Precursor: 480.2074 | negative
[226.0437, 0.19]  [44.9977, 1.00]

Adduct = [M+HCOO]-
Candidate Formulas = C24H29N5OS (-0.2 ppm), C24H35ClNO2P (-0.5 ppm), C12H30FN7O9 (+0.7 ppm), C16H33F3N3O5P (-4.1 ppm), C24H26FN5O2 (+4.9 ppm); 61 CHNOPSFCl formulas within 5 ppm
Formula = C24H29N5OS
Fragments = 226.0437 C12H8N3S-
Groups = amide, tertiary amine, benzene ring, pyridine, piperidine, thiazole
Smiles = CN1CCC(NC(=O)C2CCN(c3nc4ccc(-c5ccccc5)nc4s3)CC2)CC1
Name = N-(1-METHYLPIPERIDIN-4-YL)-1-{5-PHENYL-[1,3]THIAZOLO[5,4-B]PYRIDIN-2-YL}PIPERIDINE-4-CARBOXAMIDE
Instrument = Orbitrap ID-X
Collision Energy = NCE 60%
